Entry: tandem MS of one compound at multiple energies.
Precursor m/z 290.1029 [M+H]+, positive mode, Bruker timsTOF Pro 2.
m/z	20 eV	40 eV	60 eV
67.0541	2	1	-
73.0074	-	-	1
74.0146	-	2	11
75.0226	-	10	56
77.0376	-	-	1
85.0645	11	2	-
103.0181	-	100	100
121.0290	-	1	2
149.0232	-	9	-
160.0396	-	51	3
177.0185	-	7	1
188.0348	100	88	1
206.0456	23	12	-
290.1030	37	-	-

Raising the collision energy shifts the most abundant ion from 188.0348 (C10H6NO3+) to 103.0181 (C7H3O+).
- What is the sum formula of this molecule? C15H15NO5
- Canonical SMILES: c1cc2c(cc1C(=O)OCC1(C)COC1)C(=O)N(C)C2=O
